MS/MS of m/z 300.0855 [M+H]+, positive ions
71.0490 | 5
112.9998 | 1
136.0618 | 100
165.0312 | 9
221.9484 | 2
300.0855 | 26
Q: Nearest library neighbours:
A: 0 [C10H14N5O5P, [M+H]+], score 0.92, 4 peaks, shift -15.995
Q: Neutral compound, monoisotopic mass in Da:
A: 299.0783
Q: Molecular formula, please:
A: C10H14N5O4P
Q: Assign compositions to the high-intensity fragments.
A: 165.0312 C5H10O4P+, 136.0618 C5H6N5+, 71.0490 C4H7O+
Q: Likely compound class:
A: Purines and purine derivatives
Q: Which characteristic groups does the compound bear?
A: imidazole; pyrimidine
Q: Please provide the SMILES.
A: Nc1ncc2ncn(CC3(OCP(=O)(O)O)CC3)c2n1
Q: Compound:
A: Besifovir
Q: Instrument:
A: Orbitrap ID-X
Q: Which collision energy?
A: 20% (normalized)
